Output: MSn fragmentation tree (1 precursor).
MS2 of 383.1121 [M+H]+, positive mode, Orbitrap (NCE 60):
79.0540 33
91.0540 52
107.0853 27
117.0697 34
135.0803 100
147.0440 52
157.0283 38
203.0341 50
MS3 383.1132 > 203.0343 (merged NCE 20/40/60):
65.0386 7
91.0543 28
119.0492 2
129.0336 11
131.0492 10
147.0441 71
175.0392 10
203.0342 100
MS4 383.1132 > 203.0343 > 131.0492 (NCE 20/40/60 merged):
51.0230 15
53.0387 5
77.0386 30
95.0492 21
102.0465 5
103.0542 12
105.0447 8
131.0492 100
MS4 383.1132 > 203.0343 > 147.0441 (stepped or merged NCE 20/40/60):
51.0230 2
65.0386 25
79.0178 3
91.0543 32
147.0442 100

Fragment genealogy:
C21H19O7+ -(C10H12O3)-> C11H7O4+ -(C2O3)-> C9H7O+
C21H19O7+ -(C10H12O3)-> C11H7O4+ -(C2O2)-> C9H7O2+
1. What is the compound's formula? C21H18O7
2. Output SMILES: CC1=CC(CC2(C)OC2COc2c3occc3cc3ccc(=O)oc23)OC1=O
3. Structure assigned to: 2',3'-Epoxyindicolactone
